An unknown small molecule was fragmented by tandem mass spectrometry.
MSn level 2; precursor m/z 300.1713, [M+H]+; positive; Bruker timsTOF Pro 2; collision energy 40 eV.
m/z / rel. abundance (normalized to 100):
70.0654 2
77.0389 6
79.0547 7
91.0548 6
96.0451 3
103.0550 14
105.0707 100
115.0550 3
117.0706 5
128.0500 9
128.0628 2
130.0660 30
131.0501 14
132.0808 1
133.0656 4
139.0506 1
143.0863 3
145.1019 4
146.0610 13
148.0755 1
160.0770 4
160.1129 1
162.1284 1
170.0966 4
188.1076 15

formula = C17H21N3O2
groups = urea, benzene ring
smiles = c1ccccc1CCN(CC=C)C(=O)NCc1cc(C)on1
